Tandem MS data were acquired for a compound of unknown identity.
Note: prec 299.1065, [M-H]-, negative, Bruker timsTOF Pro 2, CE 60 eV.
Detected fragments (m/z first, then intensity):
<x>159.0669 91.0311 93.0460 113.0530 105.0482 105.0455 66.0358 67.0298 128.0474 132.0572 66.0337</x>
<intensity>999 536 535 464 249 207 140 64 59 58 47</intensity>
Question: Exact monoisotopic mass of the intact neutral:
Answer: 300.1135
Question: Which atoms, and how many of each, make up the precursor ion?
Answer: C14H12FN6O-
Question: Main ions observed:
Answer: 159.0669 C8H7N4-; 113.0530 C5H6FN2-; 105.0455 C6H5N2-; 93.0460 C5H5N2-; 67.0298 C3H3N2-; 66.0337 C4H4N-
Question: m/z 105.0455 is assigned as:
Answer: C6H5N2-
Question: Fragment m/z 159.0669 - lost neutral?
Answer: C6H5FN2O
Question: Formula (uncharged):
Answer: C14H13FN6O
Question: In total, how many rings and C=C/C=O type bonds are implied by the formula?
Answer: 11
Question: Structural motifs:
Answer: amide; benzene ring; pyrazole
Question: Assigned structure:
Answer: O=C(Nc1ccc(-n2nccn2)cc1)c1cnn(CCF)c1
